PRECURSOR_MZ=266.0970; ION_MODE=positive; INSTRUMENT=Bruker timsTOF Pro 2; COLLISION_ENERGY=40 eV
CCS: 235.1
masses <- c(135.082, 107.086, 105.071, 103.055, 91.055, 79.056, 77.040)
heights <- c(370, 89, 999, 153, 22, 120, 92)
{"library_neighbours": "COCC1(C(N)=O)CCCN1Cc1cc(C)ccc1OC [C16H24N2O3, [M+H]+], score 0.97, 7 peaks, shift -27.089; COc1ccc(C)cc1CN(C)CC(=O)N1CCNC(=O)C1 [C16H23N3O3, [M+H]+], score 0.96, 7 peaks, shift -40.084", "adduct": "[M+H]+", "formula": "C12H15N3O2S", "fragments": "135.082 C9H11O+; 105.071 C8H9+; 103.055 C8H7+", "groups": "methoxy, benzene ring", "smiles": "COc1ccc(C)cc1Cn1cnnc1S(C)=O"}
